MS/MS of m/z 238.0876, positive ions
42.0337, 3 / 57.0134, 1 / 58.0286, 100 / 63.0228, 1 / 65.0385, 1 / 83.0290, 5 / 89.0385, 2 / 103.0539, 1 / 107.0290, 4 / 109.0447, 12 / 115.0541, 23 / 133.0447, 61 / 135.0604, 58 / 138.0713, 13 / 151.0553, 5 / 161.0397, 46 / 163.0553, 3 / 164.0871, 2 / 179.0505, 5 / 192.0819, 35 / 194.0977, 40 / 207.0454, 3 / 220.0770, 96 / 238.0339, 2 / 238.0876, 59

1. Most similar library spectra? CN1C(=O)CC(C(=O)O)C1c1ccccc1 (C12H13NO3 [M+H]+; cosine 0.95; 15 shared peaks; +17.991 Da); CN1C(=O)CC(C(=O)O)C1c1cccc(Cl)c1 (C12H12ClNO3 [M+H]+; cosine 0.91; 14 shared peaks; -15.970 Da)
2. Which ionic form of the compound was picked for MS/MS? [M+H]+
3. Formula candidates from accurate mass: C12H12FNO3 (+0.9 ppm), C10H14F3NS (+1.8 ppm), C8H11N7S (+2.8 ppm), C9H13F2NO4 (-4.0 ppm), C7H13ClFN5O (+4.5 ppm); 7 CHNOPSFCl formulas within 5 ppm
4. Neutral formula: C12H12FNO3
5. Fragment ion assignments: 220.0770 C12H11FNO2+, 161.0397 C10H6FO+, 135.0604 C9H8F+, 133.0447 C9H6F+, 58.0286 C2H4NO+
6. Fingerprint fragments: 109.0447 = fluorobenzyl
7. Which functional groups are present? carboxylic acid, lactam, benzene ring, aryl fluoride
8. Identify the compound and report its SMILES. CN1C(=O)CC(C(=O)O)C1c1ccc(F)cc1
9. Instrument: Orbitrap ID-X, MSn scans merged into one pseudo-MS2
10. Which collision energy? merged NCE 20/30/40/60
